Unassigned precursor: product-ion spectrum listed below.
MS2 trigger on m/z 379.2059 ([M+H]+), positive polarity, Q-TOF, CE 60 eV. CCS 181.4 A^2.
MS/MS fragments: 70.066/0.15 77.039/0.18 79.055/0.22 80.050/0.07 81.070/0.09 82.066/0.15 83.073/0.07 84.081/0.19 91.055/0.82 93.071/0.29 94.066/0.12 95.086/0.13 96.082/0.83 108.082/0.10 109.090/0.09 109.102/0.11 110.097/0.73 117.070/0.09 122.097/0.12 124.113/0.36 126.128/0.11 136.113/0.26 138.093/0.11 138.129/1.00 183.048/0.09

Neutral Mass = 378.1977
Precursor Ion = C20H31N2O3S+
Fragments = 138.129 C9H16N+; 96.082 C6H10N+; 91.055 C7H7+
Formula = C20H30N2O3S
Smiles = O=C(CS(=O)(=O)CCCc1ccccc1)N1CCCC2CNCCCC21
Name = 1-{decahydro-1H-pyrido[3,2-c]azepin-1-yl}-2-(3-phenylpropanesulfonyl)ethan-1-one
